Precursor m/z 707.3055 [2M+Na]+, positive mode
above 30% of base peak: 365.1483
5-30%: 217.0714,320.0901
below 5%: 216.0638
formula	C19H22N2O4
fragments	365.1483 C19H22N2NaO4+, 320.0901 C17H15NNaO4+
smiles	COc1cccc(C(=O)N(C)C)c1OCC(=O)Nc1ccc(C)cc1
instrument	Bruker timsTOF Pro 2
collision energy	stepped 20/40/60 eV
ccs	259.9
